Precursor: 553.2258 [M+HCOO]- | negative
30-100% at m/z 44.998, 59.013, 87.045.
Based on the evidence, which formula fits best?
C27H34F2O7
Notable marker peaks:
59.013 = acetate or sugar cross-ring ion
Compound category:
Lipids and lipid-like molecules > Steroids and steroid derivatives > Pregnane steroids
Top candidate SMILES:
CCCC(=O)OC1(C(=O)COC(C)=O)CCC2C3CC(F)C4=CC(=O)C=CC4(C)C3(F)C(O)CC21C
Molecule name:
difluprednate
Instrument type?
Orbitrap ID-X
Collision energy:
NCE 60
